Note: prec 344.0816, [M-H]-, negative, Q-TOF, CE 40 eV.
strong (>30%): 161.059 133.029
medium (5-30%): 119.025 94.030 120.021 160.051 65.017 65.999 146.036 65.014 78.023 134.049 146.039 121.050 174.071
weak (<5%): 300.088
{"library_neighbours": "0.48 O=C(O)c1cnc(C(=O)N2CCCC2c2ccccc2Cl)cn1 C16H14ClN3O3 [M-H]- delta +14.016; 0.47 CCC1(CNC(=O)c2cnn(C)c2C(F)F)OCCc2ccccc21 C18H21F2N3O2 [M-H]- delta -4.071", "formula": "C17H16ClN3O3", "fragments": "160.051 C8H6N3O-; 146.036 C7H4N3O-; 119.025 C6H3N2O-", "smiles": "CC(c1ccccc1Cl)N(C(=O)c1cnc(C(=O)O)cn1)C1CC1"}
